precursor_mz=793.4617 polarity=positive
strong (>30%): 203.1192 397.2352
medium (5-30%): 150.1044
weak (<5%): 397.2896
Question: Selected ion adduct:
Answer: [2M+H]+
Question: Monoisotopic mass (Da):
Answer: 396.2274
Question: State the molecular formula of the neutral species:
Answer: C21H28N6O2
Question: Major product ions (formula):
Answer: 397.2352 C21H29N6O2+; 203.1192 C12H15N2O+; 150.1044 C8H12N3+
Question: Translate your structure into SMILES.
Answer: n1cc(C(=O)NC2CCCN(c3ccnn3C)C2=O)ccc1N1CCC(C)CC1
Question: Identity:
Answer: N-[1-(1-methyl-1H-pyrazol-5-yl)-2-oxopiperidin-3-yl]-6-(4-methylpiperidin-1-yl)pyridine-3-carboxamide
Question: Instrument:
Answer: Bruker timsTOF Pro 2
Question: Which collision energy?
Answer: 60 eV
Question: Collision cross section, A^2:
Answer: 282.4
